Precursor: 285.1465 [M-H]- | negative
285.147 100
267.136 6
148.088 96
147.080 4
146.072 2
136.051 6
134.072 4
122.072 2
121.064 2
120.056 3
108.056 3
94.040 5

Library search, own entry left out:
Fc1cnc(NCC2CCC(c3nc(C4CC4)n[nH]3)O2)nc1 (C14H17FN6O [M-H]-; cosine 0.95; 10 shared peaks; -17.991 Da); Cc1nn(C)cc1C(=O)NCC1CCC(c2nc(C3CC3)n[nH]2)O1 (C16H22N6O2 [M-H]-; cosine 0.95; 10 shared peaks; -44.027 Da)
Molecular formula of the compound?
C14H18N6O
Peak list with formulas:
267.136 C14H15N6-; 148.088 C8H10N3-; 136.051 C6H6N3O-
Q: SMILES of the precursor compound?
c1cnc(NCC2CCC(c3nc(C4CC4)n[nH]3)O2)cn1
Which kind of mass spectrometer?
Bruker timsTOF Pro 2
Collision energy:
stepped 20/40/60 eV
CCS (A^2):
180.6
